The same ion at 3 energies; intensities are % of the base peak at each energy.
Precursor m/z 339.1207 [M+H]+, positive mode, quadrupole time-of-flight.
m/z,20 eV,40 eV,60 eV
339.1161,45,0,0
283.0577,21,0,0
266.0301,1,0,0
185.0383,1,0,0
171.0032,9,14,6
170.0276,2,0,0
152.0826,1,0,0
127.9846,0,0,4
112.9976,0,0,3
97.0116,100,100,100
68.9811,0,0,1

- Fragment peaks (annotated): 283.0577 C12H15N2O2S2+; 97.0116 C5H5S+
- Anyone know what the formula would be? C16H22N2O2S2
- Which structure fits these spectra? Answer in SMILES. CC(C)(C)NS(=O)(=O)c1ccccc1CNCc1cccs1
